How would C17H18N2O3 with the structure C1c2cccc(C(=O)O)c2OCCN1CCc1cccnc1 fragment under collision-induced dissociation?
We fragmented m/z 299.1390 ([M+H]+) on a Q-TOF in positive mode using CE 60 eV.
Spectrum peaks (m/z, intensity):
{"moz": [77.040,78.035,79.055,91.055,92.050,93.058,94.066,103.055,105.034,105.070,106.066,107.049,108.081,133.029,135.045,147.045,161.060,206.082],
 "i": [978,181,154,177,41,213,71,39,999,139,714,80,40,622,412,84,91,55]}
